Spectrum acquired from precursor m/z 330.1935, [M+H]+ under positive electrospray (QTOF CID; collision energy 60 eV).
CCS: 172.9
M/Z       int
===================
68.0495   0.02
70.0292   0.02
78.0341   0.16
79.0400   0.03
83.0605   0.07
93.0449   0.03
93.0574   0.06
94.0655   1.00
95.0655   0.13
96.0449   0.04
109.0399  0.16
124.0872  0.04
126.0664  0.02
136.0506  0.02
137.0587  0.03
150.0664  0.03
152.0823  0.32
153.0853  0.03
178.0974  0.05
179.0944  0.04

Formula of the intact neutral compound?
C17H23N5O2
Candidate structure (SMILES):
COc1ccnc(N2CCN(C(=O)CC(C)n3cccc3)CC2)n1
